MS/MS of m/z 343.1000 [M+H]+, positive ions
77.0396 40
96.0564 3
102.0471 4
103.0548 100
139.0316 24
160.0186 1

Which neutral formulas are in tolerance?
C10H20FN4O4PS (+0.1 ppm), C9H14ClF3N8O (-1.2 ppm), C14H19ClN4O2S (+2.9 ppm), C10H18N2O11 (+4.9 ppm), C11H23ClN4O2S2 (-6.9 ppm); 94 CHNOPSFCl formulas within 10 ppm
Formula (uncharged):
C14H19ClN4O2S
Identify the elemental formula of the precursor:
C14H20ClN4O2S+
Which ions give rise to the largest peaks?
139.0316 C8H8Cl+, 103.0548 C8H7+, 102.0471 C8H6+, 77.0396 C6H5+
Identify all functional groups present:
sulfonamide, benzene ring, aryl chloride
In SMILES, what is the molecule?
CN(C)S(=O)(=O)CCc1cn(C(C)c2ccccc2Cl)nn1
Instrument:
Bruker timsTOF Pro 2
CE:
60 eV
Collision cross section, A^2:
177.7
